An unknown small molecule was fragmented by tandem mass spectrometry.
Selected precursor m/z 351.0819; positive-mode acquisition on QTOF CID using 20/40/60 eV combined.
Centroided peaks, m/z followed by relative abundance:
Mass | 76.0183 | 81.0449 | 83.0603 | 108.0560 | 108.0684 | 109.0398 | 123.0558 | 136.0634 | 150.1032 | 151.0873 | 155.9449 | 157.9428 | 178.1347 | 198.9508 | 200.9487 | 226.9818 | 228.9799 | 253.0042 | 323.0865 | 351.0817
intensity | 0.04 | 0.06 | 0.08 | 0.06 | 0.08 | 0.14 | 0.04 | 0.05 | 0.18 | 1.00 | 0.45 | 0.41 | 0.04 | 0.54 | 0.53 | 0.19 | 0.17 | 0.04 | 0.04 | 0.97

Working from [M+H]+: M = 351.0819 - 1.0073 = 350.0746 Da.
The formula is C15H19BrN4O (+1.1 ppm, RDBE 8).
Fragment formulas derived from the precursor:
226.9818 C8H8BrN2O+, loss of C7H12N2
198.9508 C6H4BrN2O+, loss of C9H16N2
155.9449 C5H3BrN+, loss of C10H17N3O
151.0873 C8H11N2O+, loss of C7H9BrN2
150.1032 C8H12N3+, loss of C7H8BrNO
109.0398 C5H5N2O+, loss of C10H15BrN2
108.0684 C6H8N2+, loss of C9H12BrN2O
83.0603 C4H7N2+, loss of C11H13BrN2O
81.0449 C4H5N2+, loss of C11H15BrN2O
Product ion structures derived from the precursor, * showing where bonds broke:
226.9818 *C(=O)N(CC)c1ccc(Br)cn1
198.9508 *C(=O)N(*)c1ccc(Br)cn1
155.9449 *c1ccc(Br)cn1
151.0873 *C(=O)c1cc(C(C)C)nn1C
Structure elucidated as Brc1ccc(N(CC)C(=O)c2cc(C(C)C)nn2C)nc1; its formula is C15H19BrN4O.
